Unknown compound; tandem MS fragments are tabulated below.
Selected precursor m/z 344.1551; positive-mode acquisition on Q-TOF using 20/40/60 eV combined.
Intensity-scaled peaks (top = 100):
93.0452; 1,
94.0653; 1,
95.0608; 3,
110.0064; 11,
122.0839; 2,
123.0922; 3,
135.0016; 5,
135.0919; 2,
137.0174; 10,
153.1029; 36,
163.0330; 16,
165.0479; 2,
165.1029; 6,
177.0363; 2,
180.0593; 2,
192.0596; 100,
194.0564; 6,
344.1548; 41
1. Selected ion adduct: [M+H]+
2. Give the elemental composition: C17H21N5OS
3. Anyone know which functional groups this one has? thiophene, pyrazole, pyrimidine
4. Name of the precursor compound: 2-ethyl-N-{[(2R,3S)-2-(1-methyl-1H-pyrazol-5-yl)oxolan-3-yl]methyl}thieno[2,3-d]pyrimidin-4-amine
5. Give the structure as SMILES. CCc1nc(NCC2CCOC2c2ccnn2C)c2ccsc2n1
